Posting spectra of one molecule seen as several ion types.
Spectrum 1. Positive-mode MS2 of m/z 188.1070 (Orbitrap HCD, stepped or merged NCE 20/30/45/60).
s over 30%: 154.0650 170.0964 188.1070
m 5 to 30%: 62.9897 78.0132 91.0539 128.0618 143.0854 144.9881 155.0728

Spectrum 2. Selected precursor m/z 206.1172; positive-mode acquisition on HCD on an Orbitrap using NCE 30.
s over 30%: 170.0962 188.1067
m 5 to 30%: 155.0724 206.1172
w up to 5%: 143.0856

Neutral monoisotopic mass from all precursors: 205.1103 from 188.1070 as [M+H-H2O]+, 205.1099 from 206.1172 as [M+H]+.
Formula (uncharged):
C12H15NO2
Assign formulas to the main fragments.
from the [M+H-H2O]+ precursor, 170.0964 C12H12N+, 155.0728 C11H9N+, 154.0650 C11H8N+, 128.0618 C10H8+, 91.0539 C7H7+
Canonical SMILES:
Cc1ccc(N2CCCC2)c(C(=O)O)c1
Known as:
5-methyl-2-(pyrrolidin-1-yl)benzoic acid
